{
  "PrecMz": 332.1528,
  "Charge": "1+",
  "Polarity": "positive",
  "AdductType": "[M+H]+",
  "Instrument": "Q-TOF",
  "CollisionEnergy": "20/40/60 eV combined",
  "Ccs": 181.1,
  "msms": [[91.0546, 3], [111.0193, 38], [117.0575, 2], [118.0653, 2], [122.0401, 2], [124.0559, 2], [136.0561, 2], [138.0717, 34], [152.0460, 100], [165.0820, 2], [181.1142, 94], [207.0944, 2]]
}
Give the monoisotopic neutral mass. 331.1445
Report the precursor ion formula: C16H19FN5O2+
Top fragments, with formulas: 181.1142 C10H14FN2+; 152.0460 C6H6N3O2+; 138.0717 C8H9FN+
Note: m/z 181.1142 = C10H14FN2+
To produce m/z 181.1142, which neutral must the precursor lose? C6H5N3O2
What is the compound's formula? C16H18FN5O2
Hydrogen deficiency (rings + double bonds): 10
Moieties: methoxy; aniline nitrogen; urea; benzene ring; piperazine; pyrimidine; aryl fluoride
Top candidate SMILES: COc1cc(NC(=O)N2CCN(c3ccccc3F)CC2)ncn1
